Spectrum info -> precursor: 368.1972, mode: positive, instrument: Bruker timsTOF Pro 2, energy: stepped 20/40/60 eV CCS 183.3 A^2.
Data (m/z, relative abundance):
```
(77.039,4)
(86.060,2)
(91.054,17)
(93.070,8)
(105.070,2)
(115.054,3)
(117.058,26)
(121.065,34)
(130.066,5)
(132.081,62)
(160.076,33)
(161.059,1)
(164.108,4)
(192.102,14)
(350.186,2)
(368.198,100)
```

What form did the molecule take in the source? [M+H]+. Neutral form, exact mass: 367.1896. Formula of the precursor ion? C21H26N3O3+. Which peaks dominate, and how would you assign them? 192.102 C11H14NO2+; 160.076 C10H10NO+; 132.081 C9H10N+; 130.066 C9H8N+; 121.065 C8H9O+; 117.058 C8H7N+; 93.070 C7H9+; 91.054 C7H7+. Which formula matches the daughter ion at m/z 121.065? C8H9O+. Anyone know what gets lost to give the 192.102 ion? C10H12N2O. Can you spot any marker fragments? 91.054 = benzyl/tropylium; 77.039 = phenyl. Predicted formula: C21H25N3O3. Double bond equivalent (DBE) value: 11. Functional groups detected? amide; benzene ring; pyridine. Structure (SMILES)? CN(C)C(=O)COc1cccc(CNC(=O)C2CCCc3cccnc32)c1.
